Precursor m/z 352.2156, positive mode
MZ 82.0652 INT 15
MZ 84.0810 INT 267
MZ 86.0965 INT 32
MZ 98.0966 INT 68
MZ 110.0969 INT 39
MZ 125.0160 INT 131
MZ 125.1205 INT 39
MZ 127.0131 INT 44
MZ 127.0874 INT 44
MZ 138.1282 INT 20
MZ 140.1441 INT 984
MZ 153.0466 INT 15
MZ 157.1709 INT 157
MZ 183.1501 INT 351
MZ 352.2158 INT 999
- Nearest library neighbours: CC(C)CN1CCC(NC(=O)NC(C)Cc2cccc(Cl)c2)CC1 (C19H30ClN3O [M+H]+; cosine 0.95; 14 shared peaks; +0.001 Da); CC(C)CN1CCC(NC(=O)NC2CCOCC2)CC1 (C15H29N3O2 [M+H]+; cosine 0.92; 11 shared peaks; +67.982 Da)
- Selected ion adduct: [M+H]+
- Molecular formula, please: C19H30ClN3O
- Fragment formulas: 183.1501 C10H19N2O+, 157.1709 C9H21N2+, 140.1441 C9H18N+, 127.0874 C6H11N2O+, 125.1205 C8H15N+, 125.0160 C7H6Cl+, 98.0966 C6H12N+, 84.0810 C5H10N+
- Can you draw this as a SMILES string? CC(C)CN1CCC(NC(=O)NC(C)Cc2ccc(Cl)cc2)CC1
- Name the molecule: 1-[1-(4-chlorophenyl)propan-2-yl]-3-[1-(2-methylpropyl)piperidin-4-yl]urea
- MS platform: Bruker timsTOF Pro 2
- Which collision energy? 20/40/60 eV combined
- CCS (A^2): 180.7
